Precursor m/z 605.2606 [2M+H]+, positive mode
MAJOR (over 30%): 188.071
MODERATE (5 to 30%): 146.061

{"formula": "C16H18N2O4", "fragments": "188.071 C11H10NO2+, 146.061 C9H8NO+", "smiles": "CC(=O)N1CCc2cc(C(=O)NC3CC(C(=O)O)C3)ccc21", "instrument": "Bruker timsTOF Pro 2", "collision_energy": "60 eV", "ccs": "228.0"}
